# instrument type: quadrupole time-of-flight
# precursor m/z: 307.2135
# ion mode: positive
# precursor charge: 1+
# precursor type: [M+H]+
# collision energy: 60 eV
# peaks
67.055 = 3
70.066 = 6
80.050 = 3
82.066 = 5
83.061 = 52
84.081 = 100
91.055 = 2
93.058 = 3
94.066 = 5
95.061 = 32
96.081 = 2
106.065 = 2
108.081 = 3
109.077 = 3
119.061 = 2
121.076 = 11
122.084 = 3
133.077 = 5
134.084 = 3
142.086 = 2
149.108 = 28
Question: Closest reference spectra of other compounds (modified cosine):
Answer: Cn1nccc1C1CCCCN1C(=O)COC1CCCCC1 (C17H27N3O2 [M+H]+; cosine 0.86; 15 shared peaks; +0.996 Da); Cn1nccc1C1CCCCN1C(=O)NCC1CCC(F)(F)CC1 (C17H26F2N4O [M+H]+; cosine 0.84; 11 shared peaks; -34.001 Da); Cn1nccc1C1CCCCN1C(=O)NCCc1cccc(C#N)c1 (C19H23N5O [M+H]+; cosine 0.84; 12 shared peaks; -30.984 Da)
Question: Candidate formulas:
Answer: C9H26N10S (-0.1 ppm), C16H26N4O2 (+2.1 ppm), C11H27ClN8 (+4.9 ppm), C13H30N4O2S (-8.9 ppm), C11H24F2N8 (-9.7 ppm); 11 CHNOPSFCl formulas within 10 ppm
Question: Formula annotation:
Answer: C16H26N4O2
Question: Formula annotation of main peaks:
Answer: 149.108 C9H13N2+, 133.077 C8H9N2+, 121.076 C7H9N2+, 95.061 C5H7N2+, 94.066 C6H8N+, 84.081 C5H10N+, 83.061 C4H7N2+, 70.066 C4H8N+
Question: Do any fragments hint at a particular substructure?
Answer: 84.081 = tetrahydropyridinium (piperidine type)
Question: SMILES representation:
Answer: Cn1nccc1C1CCCCN1C(=O)COC1CCNCC1
